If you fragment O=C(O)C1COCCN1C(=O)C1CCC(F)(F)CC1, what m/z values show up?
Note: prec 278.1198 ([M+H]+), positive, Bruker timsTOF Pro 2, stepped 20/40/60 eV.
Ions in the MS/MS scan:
**small peaks [≤ 5 %]** 127.0556 [C7H8FO+]	278.1197 [C12H18F2NO4+]
**mid-size peaks [5–30 %]** 77.0392	147.0617 [C7H9F2O+]
**big peaks [> 30 %]** 79.0548	86.0608 [C4H8NO+]	99.0611 [C6H8F+]	119.0671 [C6H9F2+]	132.0659 [C5H10NO3+]	258.1146 [C12H17FNO4+]
Ion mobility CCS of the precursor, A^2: 160.0
